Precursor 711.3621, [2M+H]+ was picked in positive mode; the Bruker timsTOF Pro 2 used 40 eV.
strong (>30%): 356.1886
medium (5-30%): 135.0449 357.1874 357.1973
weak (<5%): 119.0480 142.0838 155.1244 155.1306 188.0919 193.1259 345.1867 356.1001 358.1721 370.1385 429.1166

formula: C21H25NO4
smiles: CCOc1cc2c(cc1OCC)CN(C(=O)c1cccc(CO)c1)CC2
